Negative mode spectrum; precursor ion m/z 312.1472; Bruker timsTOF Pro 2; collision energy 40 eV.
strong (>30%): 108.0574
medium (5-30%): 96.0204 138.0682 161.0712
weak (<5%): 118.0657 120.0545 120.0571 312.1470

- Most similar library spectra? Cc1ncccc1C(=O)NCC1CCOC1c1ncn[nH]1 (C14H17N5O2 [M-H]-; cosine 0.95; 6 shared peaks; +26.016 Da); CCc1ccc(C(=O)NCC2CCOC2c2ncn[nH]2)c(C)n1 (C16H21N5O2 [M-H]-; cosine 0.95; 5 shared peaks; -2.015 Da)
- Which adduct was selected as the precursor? [M-H]-
- Possible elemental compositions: C16H19N5O2 (+1.9 ppm), C13H23ClF3N3 (+3.9 ppm), C12H27NO6S (-4.6 ppm), C11H25FN3O4P (-7.0 ppm), C13H29ClNO3P (-9.2 ppm); 28 CHNOPSFCl formulas within 10 ppm
- Which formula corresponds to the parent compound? C16H19N5O2
- Product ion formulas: 161.0712 C9H9N2O-; 138.0682 C6H8N3O-; 120.0571 C6H6N3-; 108.0574 C5H6N3-; 96.0204 C3H2N3O-
- Predicted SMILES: O=C(NCC1CCOC1c1ncn[nH]1)c1cccnc1C1CC1
